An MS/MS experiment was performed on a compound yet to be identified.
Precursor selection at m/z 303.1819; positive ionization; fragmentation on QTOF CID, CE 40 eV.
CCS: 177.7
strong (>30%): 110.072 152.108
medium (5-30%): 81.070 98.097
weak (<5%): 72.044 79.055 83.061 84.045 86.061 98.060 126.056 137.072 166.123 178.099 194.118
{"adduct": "[M+H]+", "formula": "C16H22N4O2", "smiles": "C1CC1C1CN(C(=O)C2CCC(=O)N(c3cnn(C)c3)C2)C1"}
